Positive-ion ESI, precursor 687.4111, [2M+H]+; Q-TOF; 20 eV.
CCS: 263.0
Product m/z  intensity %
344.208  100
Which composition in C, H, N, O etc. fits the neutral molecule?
C18H25N5O2
